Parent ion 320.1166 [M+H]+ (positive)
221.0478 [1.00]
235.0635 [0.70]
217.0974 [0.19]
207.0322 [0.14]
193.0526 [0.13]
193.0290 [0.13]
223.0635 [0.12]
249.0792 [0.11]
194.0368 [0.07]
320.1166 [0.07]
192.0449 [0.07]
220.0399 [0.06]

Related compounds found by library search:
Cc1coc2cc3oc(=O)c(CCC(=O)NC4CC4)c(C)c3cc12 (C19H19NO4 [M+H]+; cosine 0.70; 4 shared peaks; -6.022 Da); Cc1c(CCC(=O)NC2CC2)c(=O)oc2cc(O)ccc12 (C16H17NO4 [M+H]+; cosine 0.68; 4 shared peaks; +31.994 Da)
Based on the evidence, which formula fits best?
C16H18ClN3O2
Which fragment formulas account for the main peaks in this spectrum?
235.0635 C12H12ClN2O+, 223.0635 C11H12ClN2O+, 221.0478 C11H10ClN2O+, 207.0322 C10H8ClN2O+, 194.0368 C10H9ClNO+, 193.0526 C10H10ClN2+
What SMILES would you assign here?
COc1ccc2ncc(Cl)c(N(C)CC(=O)NC3CC3)c2c1
MS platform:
Orbitrap ID-X
Energy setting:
45% (normalized)
